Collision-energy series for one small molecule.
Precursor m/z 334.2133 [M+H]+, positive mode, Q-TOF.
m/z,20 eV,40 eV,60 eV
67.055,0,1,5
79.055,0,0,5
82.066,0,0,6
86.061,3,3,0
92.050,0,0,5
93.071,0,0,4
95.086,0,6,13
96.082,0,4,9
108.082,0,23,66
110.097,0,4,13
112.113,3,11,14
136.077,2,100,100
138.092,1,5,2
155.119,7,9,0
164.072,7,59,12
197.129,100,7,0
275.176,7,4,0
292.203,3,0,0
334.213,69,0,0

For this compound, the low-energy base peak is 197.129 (C10H17N2O2+) and the high-energy base peak is 136.077 (C8H10NO+).
1. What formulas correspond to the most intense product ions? 197.129 C10H17N2O2+; 164.072 C9H10NO2+; 136.077 C8H10NO+; 112.113 C7H14N+; 110.097 C7H12N+; 108.082 C7H10N+; 95.086 C7H11+
2. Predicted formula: C18H27N3O3
3. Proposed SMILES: CC(=O)NC(C)C1CCN(C(=O)c2oc(CC3CC3)nc2C)CC1
